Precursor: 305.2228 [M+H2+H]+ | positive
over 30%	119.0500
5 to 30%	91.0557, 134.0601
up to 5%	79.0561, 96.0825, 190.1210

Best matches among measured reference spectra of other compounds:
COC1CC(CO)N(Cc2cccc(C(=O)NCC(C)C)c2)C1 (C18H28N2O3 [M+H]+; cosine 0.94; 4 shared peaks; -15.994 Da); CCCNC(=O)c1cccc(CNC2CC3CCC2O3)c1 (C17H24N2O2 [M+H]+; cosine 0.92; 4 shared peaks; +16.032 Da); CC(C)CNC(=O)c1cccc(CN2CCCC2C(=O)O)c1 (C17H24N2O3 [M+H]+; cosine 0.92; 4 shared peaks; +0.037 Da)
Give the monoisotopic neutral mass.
302.1994
Formulas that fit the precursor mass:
C11H26N8S (-0.8 ppm), C18H26N2O2 (+1.5 ppm), C16H31O3P (-4.0 ppm); 11 CHNOPSFCl formulas within 10 ppm
Candidate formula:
C18H26N2O2
Identify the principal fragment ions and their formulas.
190.1210 C12H16NO+, 134.0601 C8H8NO+, 119.0500 C8H7O+, 91.0557 C7H7+
In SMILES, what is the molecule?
CC(C)CNC(=O)c1cccc(CN2CC(O)C3(CC3)C2)c1
Name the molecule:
3-({7-hydroxy-5-azaspiro[2.4]heptan-5-yl}methyl)-N-(2-methylpropyl)benzamide
Instrument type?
Bruker timsTOF Pro 2
Energy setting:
40 eV
Collision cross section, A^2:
187.1
